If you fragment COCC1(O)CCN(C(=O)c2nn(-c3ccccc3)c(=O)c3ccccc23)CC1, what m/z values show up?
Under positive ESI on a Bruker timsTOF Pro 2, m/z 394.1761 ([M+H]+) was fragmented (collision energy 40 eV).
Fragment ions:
mz | rel. int. | annotation
249.067 | 87 | C15H9N2O2+
221.072 | 100 | C14H9N2O+
205.076 | 6 | C14H9N2+
193.074 | 4 | 
130.029 | 9 | C8H4NO+
96.081 | 6 | C6H10N+
93.034 | 21 | C6H5O+
65.039 | 5 | C5H5+
CCS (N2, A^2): 196.3
